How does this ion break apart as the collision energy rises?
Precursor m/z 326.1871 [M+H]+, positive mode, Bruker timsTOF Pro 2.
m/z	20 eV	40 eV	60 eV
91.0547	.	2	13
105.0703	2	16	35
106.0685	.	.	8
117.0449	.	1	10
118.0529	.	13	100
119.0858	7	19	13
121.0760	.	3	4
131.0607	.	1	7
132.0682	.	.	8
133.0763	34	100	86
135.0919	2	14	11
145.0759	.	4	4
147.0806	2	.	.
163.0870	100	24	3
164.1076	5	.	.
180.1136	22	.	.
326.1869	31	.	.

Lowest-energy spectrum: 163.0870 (C9H11N2O+) on top. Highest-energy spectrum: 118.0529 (C7H6N2+) on top.
- Assign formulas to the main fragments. 180.1136 C9H14N3O+, 163.0870 C9H11N2O+, 135.0919 C8H11N2+, 133.0763 C8H9N2+, 119.0858 C9H11+, 118.0529 C7H6N2+, 117.0449 C7H5N2+, 105.0703 C8H9+
- what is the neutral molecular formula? C19H23N3O2
- Give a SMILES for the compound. Cc1ccccc1CCC(=O)NC1(c2ncccn2)CCOCC1
